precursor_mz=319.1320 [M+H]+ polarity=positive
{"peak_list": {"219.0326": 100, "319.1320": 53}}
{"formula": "C16H19ClN4O", "fragments": "219.0326 C11H8ClN2O+", "groups": "amide; secondary amine; benzene ring; pyrrolidine; pyrazole; aryl chloride", "smiles": "Cc1c(C(=O)N(C)C2CCNC2)cnn1-c1ccccc1Cl", "instrument": "Bruker timsTOF Pro 2", "collision_energy": "20 eV", "ccs": "180.1"}
